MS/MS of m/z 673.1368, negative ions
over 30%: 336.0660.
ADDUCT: [2M-H]-
NEUTRAL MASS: 337.0732
FORMULA: C14H15N3O5S
FRAGMENTS: 336.0660 C14H14N3O5S-
INSTRUMENT: Bruker timsTOF Pro 2
COLLISION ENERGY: 20 eV
CCS: 236.2
